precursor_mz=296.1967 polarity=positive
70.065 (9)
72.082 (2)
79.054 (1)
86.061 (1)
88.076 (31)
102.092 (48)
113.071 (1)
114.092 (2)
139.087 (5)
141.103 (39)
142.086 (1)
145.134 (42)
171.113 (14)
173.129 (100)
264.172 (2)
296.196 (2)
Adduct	[M+H]+
Neutral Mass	295.1896
Candidate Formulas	C13H27F2N3S (+0.2 ppm), C15H25N3O3 (-0.6 ppm), C8H25N9OS (-2.9 ppm), C9H26N7O2P (+2.9 ppm), C13H22FN7 (-9.0 ppm); 14 CHNOPSFCl formulas within 10 ppm
Formula	C15H25N3O3
Fragments	173.129 C8H17N2O2+, 145.134 C7H17N2O+, 141.103 C7H13N2O+, 102.092 C5H12NO+, 88.076 C4H10NO+
Groups	lactam; methoxy; urea; alkyne
Smiles	C#CC(NC(=O)N1CCCN(CCOC)C(=O)C1)C(C)C
Name	4-(2-methoxyethyl)-N-(4-methylpent-1-yn-3-yl)-3-oxo-1,4-diazepane-1-carboxamide
Instrument	Bruker timsTOF Pro 2
Collision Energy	20/40/60 eV combined
Ccs	247.0
